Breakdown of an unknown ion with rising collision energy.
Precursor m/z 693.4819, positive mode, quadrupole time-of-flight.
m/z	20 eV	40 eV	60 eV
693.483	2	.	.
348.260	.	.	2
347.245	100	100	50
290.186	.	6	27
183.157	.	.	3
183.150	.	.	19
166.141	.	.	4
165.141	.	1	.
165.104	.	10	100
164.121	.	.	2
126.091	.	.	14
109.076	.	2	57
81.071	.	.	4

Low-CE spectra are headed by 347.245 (C19H31N4O2+); high-CE spectra are headed by 165.104 (C9H13N2O+).
How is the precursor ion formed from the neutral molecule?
[2M+H]+
Main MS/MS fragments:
347.245 C19H31N4O2+; 290.186 C16H24N3O2+; 183.150 C10H19N2O+; 165.104 C9H13N2O+; 126.091 C7H12NO+; 109.076 C6H9N2+
Which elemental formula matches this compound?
C19H30N4O2
Please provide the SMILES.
Cc1n[nH]c(C)c1CC(C)C(=O)NC1CCCC(C(=O)NC2CC2)C1
Annotated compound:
N-cyclopropyl-3-[3-(3,5-dimethyl-1H-pyrazol-4-yl)-2-methylpropanamido]cyclohexane-1-carboxamide
